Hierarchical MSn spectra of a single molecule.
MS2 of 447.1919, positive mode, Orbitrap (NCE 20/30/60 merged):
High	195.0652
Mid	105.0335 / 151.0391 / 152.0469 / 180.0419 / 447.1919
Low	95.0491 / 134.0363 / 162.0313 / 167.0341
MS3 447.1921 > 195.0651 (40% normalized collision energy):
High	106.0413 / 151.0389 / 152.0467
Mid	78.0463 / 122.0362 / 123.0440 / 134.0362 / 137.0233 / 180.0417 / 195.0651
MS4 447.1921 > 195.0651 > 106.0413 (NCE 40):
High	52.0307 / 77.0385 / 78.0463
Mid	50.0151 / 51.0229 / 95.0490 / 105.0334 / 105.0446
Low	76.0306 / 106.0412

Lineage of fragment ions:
C26H27N2O5+ -(C16H16N2O)-> C10H11O4+ -(C3H5O3)-> C7H6O+
ADDUCT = [M+H]+
FORMULA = C26H26N2O5
SMILES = C1CN(C(=O)c2ccccc2)Cc2cc(NC(=O)c3ccc(OC)c(OC)c3OC)ccc21
